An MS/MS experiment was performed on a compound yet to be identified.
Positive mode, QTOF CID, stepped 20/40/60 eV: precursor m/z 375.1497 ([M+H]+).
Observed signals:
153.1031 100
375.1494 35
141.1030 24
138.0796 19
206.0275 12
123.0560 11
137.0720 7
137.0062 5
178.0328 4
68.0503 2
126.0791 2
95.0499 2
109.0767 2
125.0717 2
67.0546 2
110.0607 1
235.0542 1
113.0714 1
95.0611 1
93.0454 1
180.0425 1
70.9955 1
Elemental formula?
C18H22N4O3S
Substructure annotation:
amide; methoxy; furan; pyrazole; thiazole
Canonical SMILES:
CCc1nn(C)c(OC)c1CNC(=O)c1sc(-c2ccc(C)o2)nc1C
